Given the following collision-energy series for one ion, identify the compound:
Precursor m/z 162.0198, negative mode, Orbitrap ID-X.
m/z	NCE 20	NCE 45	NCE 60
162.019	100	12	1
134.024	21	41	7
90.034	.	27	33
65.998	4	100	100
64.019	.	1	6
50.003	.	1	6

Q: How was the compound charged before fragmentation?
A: [M-H]-
Q: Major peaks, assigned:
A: 90.034 C6H4N-
Q: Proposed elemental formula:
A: C8H5NO3
Q: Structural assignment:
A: O=C1Nc2cc(O)ccc2C1=O
